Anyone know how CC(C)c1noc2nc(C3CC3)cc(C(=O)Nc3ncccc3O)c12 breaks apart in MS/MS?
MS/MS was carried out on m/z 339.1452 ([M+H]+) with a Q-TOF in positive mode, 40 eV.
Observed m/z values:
**m [5-30%]** 94.0292,211.0872,134.0604,202.0767,185.0734,186.0772,187.0542,159.0580,106.0655,321.1355,189.0664
**s [above 30% of base peak]** 229.0979
CCS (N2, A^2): 188.2
